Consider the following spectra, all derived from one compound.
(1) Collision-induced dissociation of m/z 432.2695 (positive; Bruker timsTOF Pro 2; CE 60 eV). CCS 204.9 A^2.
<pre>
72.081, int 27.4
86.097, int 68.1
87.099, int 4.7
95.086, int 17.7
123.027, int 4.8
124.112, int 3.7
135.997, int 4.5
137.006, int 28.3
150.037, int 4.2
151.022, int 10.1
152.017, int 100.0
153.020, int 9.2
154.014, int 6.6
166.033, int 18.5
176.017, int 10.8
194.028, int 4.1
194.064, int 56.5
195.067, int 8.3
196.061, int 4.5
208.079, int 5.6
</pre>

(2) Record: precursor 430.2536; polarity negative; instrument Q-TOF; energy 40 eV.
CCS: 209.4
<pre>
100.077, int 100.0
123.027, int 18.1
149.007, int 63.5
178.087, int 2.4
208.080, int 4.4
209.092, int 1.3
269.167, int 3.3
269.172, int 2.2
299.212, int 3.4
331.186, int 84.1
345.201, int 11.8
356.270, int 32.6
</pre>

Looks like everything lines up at 431.2622 from 432.2695 as [M+H]+, 431.2609 from 430.2536 as [M-H]- neutral.
1. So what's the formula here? C24H37N3O2S
2. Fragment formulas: from the [M+H]+ precursor, 194.064 C10H12NOS+, 152.017 C7H6NOS+, 137.006 C7H5OS+, 86.097 C5H12N+, 72.081 C4H10N+
3. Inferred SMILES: CC(C)NC(=O)CSc1ccccc1C(=O)NCC1(N2CCCCC2)CCCCC1
